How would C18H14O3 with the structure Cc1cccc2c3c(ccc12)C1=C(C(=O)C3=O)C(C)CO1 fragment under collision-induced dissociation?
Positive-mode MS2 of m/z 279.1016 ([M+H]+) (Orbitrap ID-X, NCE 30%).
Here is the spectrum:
233.0961 / 1.00 <C17H13O+>
261.0909 / 0.98 <C18H13O2+>
279.1016 / 0.38 <C18H15O3+>
205.1012 / 0.34 <C16H13+>
169.0649 / 0.17 <C12H9O+>
209.0961 / 0.15 <C15H13O+>
237.0911 / 0.12 <C16H13O2+>
251.1057 / 0.08 <C17H15O2+>
251.0702 / 0.06 <C16H11O3+>
190.0777 / 0.05 <C15H10+>
223.0759 / 0.05 <C15H11O2+>
